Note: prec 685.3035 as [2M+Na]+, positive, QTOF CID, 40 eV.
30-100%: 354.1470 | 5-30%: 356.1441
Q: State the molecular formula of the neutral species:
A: C14H25N3O4S
